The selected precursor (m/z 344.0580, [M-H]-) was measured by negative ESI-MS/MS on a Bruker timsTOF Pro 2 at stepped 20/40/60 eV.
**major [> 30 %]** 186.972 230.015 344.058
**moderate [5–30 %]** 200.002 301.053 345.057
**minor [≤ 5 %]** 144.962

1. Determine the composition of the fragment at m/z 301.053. C13H15Cl2N2O2-
2. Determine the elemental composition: C14H17Cl2N3O3
3. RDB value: 7
4. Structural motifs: amide; imide; tertiary amine; urea; benzene ring; morpholine; aryl chloride
5. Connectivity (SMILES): C1COC(c2ccc(Cl)c(Cl)c2)CN1CCC(=O)NC(N)=O
